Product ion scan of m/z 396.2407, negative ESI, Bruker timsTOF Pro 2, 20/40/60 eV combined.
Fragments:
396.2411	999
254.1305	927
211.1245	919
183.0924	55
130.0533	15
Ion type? [M-H]-. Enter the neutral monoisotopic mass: 397.2478. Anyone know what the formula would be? C22H31N5O2. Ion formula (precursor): C22H30N5O2-. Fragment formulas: 254.1305 C15H16N3O-, 211.1245 C14H15N2-, 183.0924 C12H11N2-. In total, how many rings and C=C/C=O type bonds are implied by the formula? 10. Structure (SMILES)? O=C(NC(c1nc2ccccc2[nH]1)C1CCCCC1)N1CC(N2CCC(O)C2)C1.
